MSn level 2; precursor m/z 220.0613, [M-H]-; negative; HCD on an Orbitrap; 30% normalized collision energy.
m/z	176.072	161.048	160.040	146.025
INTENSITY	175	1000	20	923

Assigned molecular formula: C11H11NO4. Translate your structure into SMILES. COc1cc2cc(C(=O)O)[nH]c2cc1OC.
